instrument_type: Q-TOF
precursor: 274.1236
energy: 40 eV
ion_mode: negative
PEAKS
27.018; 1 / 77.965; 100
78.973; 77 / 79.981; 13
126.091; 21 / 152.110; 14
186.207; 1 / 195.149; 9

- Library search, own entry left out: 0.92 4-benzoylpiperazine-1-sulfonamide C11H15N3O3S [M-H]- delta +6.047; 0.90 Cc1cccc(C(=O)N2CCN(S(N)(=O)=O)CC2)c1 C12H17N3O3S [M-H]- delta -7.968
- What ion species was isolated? [M-H]-
- Identify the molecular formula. C11H21N3O3S
- Write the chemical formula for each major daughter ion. 195.149 C11H19N2O-; 126.091 C7H12NO-; 79.981 H2NO2S-; 78.973 HNO2S-; 77.965 NO2S-
- Interpret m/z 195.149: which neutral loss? HNO2S
- Deduced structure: C1CN(C(=O)C(C)(C)C2CC2)CCN1S(N)(=O)=O
